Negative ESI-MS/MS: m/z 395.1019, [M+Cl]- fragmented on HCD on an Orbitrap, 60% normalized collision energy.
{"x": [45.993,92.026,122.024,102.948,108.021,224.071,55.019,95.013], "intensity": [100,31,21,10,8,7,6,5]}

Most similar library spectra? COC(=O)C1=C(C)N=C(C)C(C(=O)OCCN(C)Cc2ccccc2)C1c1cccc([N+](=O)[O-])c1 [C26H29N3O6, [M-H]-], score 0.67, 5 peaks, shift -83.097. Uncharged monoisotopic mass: 360.1321. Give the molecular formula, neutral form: C18H20N2O6. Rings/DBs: 10. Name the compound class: Pyridines and derivatives / Hydropyridines. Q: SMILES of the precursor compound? N1C(C)=C(C(=O)OC)C(c2cccc([N+](=O)[O-])c2)C(C(=O)OCC)=C1C. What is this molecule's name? nitrendipine.
